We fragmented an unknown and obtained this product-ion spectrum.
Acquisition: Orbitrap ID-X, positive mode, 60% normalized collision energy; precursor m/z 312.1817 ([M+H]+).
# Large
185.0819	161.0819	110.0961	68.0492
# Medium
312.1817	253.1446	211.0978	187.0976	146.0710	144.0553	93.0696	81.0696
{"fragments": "185.0819 C10H9N4+, 161.0819 C8H9N4+, 68.0492 C4H6N+", "formula": "C17H21N5O", "smiles": "CC(=O)N1CC2CC(C)N(c3nc(C)nc4cnccc34)C2C1"}
